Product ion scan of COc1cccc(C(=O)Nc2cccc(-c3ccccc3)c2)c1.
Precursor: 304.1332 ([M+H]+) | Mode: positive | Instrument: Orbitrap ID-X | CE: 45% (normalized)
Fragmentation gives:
big peaks at m/z 135.0436.
mid-size peaks at m/z 109.0644, 125.0593.
small peaks at m/z 94.0409, 95.0487, 107.0488, 153.0695, 168.0804, 196.0753.
